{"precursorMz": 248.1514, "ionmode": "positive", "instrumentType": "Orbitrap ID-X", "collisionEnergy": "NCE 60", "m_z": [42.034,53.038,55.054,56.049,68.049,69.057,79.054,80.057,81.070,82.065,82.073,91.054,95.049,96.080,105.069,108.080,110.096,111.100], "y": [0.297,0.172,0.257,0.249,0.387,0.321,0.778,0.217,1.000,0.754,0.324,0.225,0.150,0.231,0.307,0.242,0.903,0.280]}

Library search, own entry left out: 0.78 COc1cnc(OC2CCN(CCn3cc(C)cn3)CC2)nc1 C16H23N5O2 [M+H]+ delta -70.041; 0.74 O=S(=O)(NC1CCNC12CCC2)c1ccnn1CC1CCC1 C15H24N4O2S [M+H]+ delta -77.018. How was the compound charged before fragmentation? [M]+. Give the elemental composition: C14H20N2O2. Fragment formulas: 110.096 C7H12N+, 82.065 C5H8N+, 81.070 C6H9+, 79.054 C6H7+, 68.049 C4H6N+.
